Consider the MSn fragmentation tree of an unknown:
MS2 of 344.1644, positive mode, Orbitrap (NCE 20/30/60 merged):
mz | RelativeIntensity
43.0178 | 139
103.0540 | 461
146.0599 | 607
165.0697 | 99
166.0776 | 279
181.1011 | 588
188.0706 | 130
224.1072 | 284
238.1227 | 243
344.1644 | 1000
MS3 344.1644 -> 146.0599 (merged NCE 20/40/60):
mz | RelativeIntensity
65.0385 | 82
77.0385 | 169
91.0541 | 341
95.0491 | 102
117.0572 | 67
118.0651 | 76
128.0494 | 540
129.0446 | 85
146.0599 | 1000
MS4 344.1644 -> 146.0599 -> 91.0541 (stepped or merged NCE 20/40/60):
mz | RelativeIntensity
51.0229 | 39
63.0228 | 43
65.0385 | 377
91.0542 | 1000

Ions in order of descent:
C23H22NO2+ -(C14H14O)-> C9H8NO+ -(C2HNO)-> C7H7+
- Note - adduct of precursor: [M+H]+
- Which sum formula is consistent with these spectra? C23H21NO2
- Please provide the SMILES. CC(=O)c1cccc(NC(=O)C(C)(c2ccccc2)c2ccccc2)c1
